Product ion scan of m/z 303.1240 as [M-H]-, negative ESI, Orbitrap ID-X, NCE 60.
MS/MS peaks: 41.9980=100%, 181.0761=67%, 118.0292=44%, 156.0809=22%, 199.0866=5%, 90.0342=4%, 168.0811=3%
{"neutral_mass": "304.1324", "formula": "C18H16N4O", "name": "2,6-dimethyl-N'-(3-pyridinylmethylene)-3-quinolinecarbohydrazide", "smiles": "Cc1ccc2nc(C)c(C(=O)NN=Cc3cccnc3)cc2c1"}
